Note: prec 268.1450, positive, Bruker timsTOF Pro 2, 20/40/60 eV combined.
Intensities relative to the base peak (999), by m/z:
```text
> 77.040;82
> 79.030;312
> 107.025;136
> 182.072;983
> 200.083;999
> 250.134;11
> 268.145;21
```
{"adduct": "[M+H]+", "neutral_mass": "267.1372", "precursor_ion": "C16H18N3O+", "fragments": "200.083 C11H10N3O+; 182.072 C11H8N3+; 79.030 C4H3N2+", "diagnostic_ions": "77.040 = phenyl", "formula": "C16H17N3O", "smiles": "O=C(c1cnccn1)N(c1ccccc1)C1CCCC1"}
